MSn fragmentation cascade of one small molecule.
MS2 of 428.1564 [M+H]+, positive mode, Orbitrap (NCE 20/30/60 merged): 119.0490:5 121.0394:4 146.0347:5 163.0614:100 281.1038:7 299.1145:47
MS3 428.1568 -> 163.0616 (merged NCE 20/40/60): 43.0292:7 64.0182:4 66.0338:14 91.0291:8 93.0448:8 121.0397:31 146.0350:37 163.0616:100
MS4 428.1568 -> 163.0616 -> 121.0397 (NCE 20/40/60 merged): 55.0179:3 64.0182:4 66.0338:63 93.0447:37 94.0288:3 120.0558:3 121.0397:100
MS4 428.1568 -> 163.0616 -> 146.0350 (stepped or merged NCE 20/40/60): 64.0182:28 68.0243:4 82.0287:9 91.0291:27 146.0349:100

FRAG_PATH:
C20H22N5O6+ -(C13H15NO5)-> C7H7N4O+ -(CH2N2)-> C6H5N2O+
C20H22N5O6+ -(C13H15NO5)-> C7H7N4O+ -(H3N)-> C7H4N3O+
formula	C20H21N5O6
smiles	Nc1nc(=O)c2c(CCc3ccc(C(=O)NC(CCC(=O)O)C(=O)O)cc3)c[nH]c2[nH]1
